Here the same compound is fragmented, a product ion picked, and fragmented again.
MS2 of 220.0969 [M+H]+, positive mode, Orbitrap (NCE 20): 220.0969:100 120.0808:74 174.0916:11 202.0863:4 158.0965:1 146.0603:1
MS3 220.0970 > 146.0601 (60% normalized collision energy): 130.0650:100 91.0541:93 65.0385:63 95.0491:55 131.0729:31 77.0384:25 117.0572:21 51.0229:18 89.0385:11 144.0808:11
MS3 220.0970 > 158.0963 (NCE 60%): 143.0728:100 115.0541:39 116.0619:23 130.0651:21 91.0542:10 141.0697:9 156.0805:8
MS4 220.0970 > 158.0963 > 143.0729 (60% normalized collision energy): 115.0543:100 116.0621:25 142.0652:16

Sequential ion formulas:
C12H14NO3+ -(C3H6O2)-> C9H8NO+
C12H14NO3+ -(CH2O3)-> C11H12N+ -(CH3)-> C10H9N+
Q: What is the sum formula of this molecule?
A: C12H13NO3
Q: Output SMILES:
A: Cc1cccc(N2CC(C(=O)O)CC2=O)c1
